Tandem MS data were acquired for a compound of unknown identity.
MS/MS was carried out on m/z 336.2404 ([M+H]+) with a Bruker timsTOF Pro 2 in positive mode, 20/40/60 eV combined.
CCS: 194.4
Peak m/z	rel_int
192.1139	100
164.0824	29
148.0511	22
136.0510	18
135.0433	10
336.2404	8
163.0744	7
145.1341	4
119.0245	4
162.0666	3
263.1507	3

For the [M+H]+ case the neutral comes to 336.2404 - 1.0073 = 335.2331 Da.
10 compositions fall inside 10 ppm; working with C17H29N5O2 (+3.0 ppm; RDBE 6).
Can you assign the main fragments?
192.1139 C10H14N3O+, loss of C7H16N2O
164.0824 C8H10N3O+, loss of C9H20N2O
145.1341 C7H17N2O+, loss of C10H13N3O
136.0510 C6H6N3O+, loss of C11H24N2O
119.0245 C6H3N2O+, loss of C11H27N3O
Identification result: N-(butan-2-yl)-2-({[6-(diethylamino)pyridin-3-yl]carbamoyl}amino)propanamide (C17H29N5O2) with SMILES CCC(C)NC(=O)C(C)NC(=O)Nc1ccc(N(CC)CC)nc1.
